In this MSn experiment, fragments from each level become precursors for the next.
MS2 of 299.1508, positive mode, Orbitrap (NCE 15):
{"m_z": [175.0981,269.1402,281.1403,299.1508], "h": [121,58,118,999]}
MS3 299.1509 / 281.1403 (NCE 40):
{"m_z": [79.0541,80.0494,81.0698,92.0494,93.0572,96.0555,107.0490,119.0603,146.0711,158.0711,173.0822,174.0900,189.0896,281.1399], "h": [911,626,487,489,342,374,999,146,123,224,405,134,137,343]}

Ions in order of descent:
C16H19N4O2+, minus H2O gives C16H17N4O+
Adduct	[M+H]+
Formula	C16H18N4O2
Smiles	c1(Cn2cc(NC(=O)C3CC34CCOC4)cn2)ccncc1
